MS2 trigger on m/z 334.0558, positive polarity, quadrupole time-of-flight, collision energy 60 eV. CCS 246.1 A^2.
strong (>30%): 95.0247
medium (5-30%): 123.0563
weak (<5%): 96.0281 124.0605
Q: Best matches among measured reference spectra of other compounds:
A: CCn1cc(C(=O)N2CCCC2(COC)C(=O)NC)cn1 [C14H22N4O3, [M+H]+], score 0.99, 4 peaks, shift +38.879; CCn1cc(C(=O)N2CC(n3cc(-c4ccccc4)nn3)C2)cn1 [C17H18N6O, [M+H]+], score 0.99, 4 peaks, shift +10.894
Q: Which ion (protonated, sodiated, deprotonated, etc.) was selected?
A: [M+H]+
Q: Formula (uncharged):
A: C15H16BrN3O
Q: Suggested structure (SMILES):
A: c1nn(CC)cc1C(=O)Nc1cc2c(cc1Br)CCC2
